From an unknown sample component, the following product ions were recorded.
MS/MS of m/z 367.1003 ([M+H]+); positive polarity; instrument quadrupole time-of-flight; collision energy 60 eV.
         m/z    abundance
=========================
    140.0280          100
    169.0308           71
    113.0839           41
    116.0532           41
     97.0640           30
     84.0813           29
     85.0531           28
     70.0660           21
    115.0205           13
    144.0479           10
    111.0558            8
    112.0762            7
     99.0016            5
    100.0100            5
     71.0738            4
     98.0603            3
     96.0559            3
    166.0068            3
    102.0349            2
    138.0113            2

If [M+H]+ is correct, the neutral compound is 367.1003 - 1.0073 = 366.0930 Da.
141 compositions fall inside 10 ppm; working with C16H19ClN4O2S (+3.5 ppm; RDBE 9).
Observed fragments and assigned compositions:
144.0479 C6H10NOS+, loss of C10H10ClN3O
140.0280 C5H6N3S+, loss of C11H14ClNO2
116.0532 C5H10NS+, loss of C11H10ClN3O2
115.0205 C5H7OS+, loss of C11H13ClN4O
112.0762 C6H10NO+, loss of C10H10ClN3OS
99.0016 C3H3N2S+, loss of C13H17ClN2O2
97.0640 C6H9O+, loss of C10H11ClN4OS
84.0813 C5H10N+, loss of C11H10ClN3O2S
70.0660 C4H8N+, loss of C12H12ClN3O2S; pyrrolinium (proline/pyrrolidine immonium)
Compound: C(Oc1ccccc1Cl)c1nnc(SCC(=O)N2CCCC2)n1C; Formula: C16H19ClN4O2S
